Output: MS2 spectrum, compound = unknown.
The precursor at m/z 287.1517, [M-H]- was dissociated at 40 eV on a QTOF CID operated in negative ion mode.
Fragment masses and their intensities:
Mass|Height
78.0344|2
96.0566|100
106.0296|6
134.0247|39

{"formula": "C15H20N4O2", "smiles": "n1c(C)nc(C)n1CC(C)C(=O)Nc1ccc(OC)cc1"}
